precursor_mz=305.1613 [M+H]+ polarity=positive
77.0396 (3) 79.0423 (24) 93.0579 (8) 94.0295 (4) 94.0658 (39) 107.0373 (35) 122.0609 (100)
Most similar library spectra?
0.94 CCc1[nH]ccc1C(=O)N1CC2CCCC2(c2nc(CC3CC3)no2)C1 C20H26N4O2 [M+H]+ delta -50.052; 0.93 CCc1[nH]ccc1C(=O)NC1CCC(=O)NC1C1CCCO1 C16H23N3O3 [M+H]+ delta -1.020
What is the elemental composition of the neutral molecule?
C15H20N4O3
Fragment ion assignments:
122.0609 C7H8NO+, 94.0658 C6H8N+, 94.0295 C5H4NO+, 93.0579 C6H7N+, 79.0423 C5H5N+
Please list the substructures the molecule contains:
amide, pyrazole
Identify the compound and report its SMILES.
CCc1[nH]ccc1C(=O)NC1COCC1Oc1cnn(C)c1
Chemical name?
2-ethyl-N-[(3S,4S)-4-[(1-methyl-1H-pyrazol-4-yl)oxy]oxolan-3-yl]-1H-pyrrole-3-carboxamide
MS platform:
Bruker timsTOF Pro 2
Collision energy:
60 eV
Collision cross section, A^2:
168.4
